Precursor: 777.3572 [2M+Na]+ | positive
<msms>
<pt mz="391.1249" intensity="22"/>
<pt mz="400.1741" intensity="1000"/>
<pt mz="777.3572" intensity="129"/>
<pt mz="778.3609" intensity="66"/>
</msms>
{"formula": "C20H27NO6", "instrument": "Bruker timsTOF Pro 2", "collision_energy": "20 eV", "ccs": "259.7"}
